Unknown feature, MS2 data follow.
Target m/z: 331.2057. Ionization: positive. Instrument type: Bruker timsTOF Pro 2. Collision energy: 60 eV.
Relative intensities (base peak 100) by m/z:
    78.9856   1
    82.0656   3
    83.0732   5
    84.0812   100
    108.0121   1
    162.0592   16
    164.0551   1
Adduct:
[M+H]+
Mass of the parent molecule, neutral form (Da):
330.1977
Which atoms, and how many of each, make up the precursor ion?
C16H31N2O3S+
Formula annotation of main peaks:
162.0592 C6H12NO2S+; 84.0812 C5H10N+; 83.0732 C5H9N+
Any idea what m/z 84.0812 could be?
C5H10N+
Anyone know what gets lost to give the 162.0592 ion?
C10H19NO
Which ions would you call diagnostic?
84.0812 = tetrahydropyridinium (piperidine type)
So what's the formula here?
C16H30N2O3S
Sum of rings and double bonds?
3
Detected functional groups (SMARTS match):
amide, sulfonamide, piperidine, long alkyl chain
Resolved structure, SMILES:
CS(=O)(=O)N1CCCCC1C(=O)NCC1CCCCCCC1
